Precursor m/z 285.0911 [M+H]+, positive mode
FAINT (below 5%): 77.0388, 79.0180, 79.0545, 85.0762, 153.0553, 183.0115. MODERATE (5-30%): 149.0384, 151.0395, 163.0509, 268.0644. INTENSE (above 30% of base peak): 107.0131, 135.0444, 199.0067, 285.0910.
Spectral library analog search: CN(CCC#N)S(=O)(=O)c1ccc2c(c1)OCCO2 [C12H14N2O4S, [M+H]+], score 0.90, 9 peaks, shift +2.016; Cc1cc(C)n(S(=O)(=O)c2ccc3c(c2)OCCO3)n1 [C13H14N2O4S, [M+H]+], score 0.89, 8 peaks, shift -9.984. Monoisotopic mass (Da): 284.0831. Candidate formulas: C12H14ClFN4O (-0.7 ppm), C12H16N2O4S (+2.6 ppm), C10H21O5PS (-3.2 ppm), C10H13FN6OS (-6.1 ppm); 41 CHNOPSFCl formulas within 10 ppm. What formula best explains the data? C12H16N2O4S. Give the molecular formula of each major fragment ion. 199.0067 C8H7O4S+, 135.0444 C8H7O2+, 107.0131 C6H3O2+. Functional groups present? primary amine; sulfonamide; benzene ring; pyrrolidine. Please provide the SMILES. NC1CCN(S(=O)(=O)c2ccc3c(c2)OCCO3)C1. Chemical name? (3R)-1-(2,3-dihydro-1,4-benzodioxine-6-sulfonyl)pyrrolidin-3-amine. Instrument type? Bruker timsTOF Pro 2. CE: stepped 20/40/60 eV. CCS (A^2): 167.1.
